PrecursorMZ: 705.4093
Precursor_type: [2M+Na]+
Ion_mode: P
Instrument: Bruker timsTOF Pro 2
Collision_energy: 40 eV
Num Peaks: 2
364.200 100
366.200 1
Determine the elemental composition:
C20H27N3O2
Which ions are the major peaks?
364.200 C20H27N3NaO2+
